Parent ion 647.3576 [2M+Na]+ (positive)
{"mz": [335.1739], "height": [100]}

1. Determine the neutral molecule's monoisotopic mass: 312.1838
2. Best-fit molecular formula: C19H24N2O2
3. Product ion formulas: 335.1739 C19H24N2NaO2+
4. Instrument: Bruker timsTOF Pro 2
5. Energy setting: 20 eV
6. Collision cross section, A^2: 276.7
